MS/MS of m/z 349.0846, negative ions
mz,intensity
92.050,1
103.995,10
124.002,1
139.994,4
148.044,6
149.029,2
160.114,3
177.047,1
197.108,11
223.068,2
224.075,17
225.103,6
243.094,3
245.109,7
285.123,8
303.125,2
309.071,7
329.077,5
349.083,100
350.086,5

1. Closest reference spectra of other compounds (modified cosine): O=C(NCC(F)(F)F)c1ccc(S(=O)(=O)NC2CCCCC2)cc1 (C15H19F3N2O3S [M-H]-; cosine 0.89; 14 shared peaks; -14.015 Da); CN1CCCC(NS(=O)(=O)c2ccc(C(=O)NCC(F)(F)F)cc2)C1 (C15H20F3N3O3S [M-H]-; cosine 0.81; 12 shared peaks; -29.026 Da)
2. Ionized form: [M-H]-
3. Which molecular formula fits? C14H17F3N2O3S
4. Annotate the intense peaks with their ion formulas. 329.077 C14H15F2N2O3S-, 309.071 C14H14FN2O3S-, 224.075 C11H14NO2S-, 148.044 C5H10NO2S-, 103.995 C3F2NO-
5. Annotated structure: O=C(NCC(F)(F)F)c1ccc(S(=O)(=O)NC2CCCC2)cc1
6. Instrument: Bruker timsTOF Pro 2
7. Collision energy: 20/40/60 eV combined
8. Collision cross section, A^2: 183.1
